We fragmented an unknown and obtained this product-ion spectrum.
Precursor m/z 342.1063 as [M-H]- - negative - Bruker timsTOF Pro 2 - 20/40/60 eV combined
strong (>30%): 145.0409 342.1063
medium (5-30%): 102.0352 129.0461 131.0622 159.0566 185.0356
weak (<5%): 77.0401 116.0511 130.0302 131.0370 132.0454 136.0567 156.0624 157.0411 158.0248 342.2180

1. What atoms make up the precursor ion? C18H14F2N3O2-
2. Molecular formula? C18H15F2N3O2
3. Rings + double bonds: 12
4. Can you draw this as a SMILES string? CC(F)(F)c1cccc(NC(=O)Cn2ncc(=O)c3ccccc32)c1
